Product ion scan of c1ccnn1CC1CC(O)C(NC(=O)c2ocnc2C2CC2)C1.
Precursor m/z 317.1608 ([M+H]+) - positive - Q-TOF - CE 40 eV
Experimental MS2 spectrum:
69.0455 ... 36 C3H5N2+, 77.0395 ... 32 C6H5+, 79.0549 ... 83 C6H7+, 80.0514 ... 29 C5H6N+, 81.0341 ... 14 C5H5O+, 96.0811 ... 3 C6H10N+, 97.0653 ... 9 C6H9O+, 108.0449 ... 100 C6H6NO+, 109.0292 ... 8 C6H5O2+, 110.0604 ... 3 C6H8NO+,
122.0607 ... 4 C7H8NO+, 125.0354 ... 2 C5H5N2O2+, 136.0398 ... 57 C7H6NO2+, 147.0919 ... 4 C9H11N2+, 153.0662 ... 11 C7H9N2O2+, 165.1029 ... 2 C9H13N2O+
Collision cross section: 176.3
